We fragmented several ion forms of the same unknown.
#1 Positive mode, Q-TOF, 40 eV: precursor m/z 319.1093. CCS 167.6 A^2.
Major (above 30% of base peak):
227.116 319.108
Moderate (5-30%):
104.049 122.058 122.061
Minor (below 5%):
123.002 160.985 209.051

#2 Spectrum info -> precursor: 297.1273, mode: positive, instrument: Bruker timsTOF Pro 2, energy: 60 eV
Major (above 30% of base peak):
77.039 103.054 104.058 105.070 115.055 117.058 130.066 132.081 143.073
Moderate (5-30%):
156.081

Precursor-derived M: 296.1201 from 319.1093 as [M+Na]+, 296.1200 from 297.1273 as [M+H]+.
{"formula": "C14H20N2O3S", "fragments": "from the [M+Na]+ precursor, 227.116 C12H16N2NaO+, 122.058 C5H9NNaO+, 104.049 C7H6N+", "smiles": "CC(=O)N(C)C(C)c1cccc(N2CCCS2(=O)=O)c1"}
